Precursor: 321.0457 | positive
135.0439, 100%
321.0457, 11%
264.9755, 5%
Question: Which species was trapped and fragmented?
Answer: [M+H]+
Question: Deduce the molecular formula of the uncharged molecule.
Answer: C15H13ClN2O2S
Question: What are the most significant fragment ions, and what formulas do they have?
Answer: 135.0439 C8H7O2+
Question: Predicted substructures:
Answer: aniline nitrogen; benzene ring; aryl chloride
Question: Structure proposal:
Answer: S=C(NCc1ccc2c(c1)OCO2)Nc1ccc(Cl)cc1
Question: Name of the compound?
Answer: 1-(1,3-benzodioxol-5-ylmethyl)-3-(4-chlorophenyl)thiourea
Question: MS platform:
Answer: Orbitrap ID-X
Question: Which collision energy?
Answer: NCE 15
